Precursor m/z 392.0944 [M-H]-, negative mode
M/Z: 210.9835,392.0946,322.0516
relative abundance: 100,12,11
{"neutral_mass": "393.1011", "formula": "C19H21Cl2N3O2", "smiles": "CCCC(=O)N1CCC(C(=O)Nc2ccc3c(Cl)cc(Cl)cc3n2)CC1", "name": "1-butanoyl-N-(5,7-dichloroquinolin-2-yl)piperidine-4-carboxamide", "instrument": "Bruker timsTOF Pro 2", "collision_energy": "40 eV", "ccs": "201.0"}
